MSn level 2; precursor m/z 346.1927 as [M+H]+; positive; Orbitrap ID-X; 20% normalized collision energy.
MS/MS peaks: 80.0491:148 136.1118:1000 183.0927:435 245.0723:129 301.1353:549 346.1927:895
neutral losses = C2H7N (dimethylamine or ethylamine) to 301.1353
formula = C19H24FN3O2
smiles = CC(C)CC(C(=O)Nc1ccc(F)c(C(=O)N(C)C)c1)n1cccc1
